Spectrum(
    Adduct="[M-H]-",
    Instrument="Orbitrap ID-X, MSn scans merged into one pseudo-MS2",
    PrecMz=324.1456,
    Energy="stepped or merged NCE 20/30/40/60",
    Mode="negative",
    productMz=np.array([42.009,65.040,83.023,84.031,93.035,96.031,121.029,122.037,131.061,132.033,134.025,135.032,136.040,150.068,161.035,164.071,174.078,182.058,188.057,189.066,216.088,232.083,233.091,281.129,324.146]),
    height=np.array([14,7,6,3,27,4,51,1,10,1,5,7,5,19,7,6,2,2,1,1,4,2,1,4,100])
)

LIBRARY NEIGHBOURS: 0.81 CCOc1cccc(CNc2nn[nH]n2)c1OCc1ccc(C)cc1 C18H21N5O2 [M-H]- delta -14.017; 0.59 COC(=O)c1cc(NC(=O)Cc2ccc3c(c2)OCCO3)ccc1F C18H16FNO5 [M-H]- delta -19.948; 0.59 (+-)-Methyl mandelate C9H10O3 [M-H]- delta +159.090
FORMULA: C17H19N5O2
FRAGMENTS: 216.088 C10H10N5O-; 164.071 C9H10NO2-; 83.023 CHN5-
SMILES: CCOc1cccc(CNc2nn[nH]n2)c1OCc1ccccc1
